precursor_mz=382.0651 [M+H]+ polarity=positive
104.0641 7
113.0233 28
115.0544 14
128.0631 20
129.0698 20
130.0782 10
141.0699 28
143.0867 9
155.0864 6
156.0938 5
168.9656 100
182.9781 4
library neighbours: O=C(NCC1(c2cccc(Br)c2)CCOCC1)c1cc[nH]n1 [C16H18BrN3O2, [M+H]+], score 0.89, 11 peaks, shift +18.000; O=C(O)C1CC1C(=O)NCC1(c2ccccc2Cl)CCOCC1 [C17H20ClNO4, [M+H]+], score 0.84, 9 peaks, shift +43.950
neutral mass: 381.0576
formula: C17H20BrNO4
fragments: 168.9656 C7H6Br+; 141.0699 C11H9+; 113.0233 C5H5O3+
smiles: O=C(O)C1CC1C(=O)NCC1(c2ccc(Br)cc2)CCOCC1
instrument: Bruker timsTOF Pro 2
collision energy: 60 eV
ccs: 183.6
